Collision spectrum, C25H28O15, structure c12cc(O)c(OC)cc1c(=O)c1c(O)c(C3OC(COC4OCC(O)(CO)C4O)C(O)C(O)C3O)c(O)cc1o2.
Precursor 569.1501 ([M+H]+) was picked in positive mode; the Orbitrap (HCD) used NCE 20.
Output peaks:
DOMINANT (30-100%): 317.0659 / 341.0655 / 419.0974 | INTERMEDIATE (5-30%): 69.0335 / 87.0440 / 97.0283 / 115.0390 / 133.0495 / 275.0556 / 287.0556 / 371.0762 / 383.0765 / 401.0872 / 437.1079 | MINOR (0-5%): 85.0284 / 299.0569
